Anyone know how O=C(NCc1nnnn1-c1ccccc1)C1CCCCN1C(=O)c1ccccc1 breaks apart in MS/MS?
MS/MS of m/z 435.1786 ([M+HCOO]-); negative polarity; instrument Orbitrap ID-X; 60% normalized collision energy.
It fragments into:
s (>30%):
117.0453
m (5-30%):
42.0093 / 44.9978 / 120.0449 [C7H6NO-]
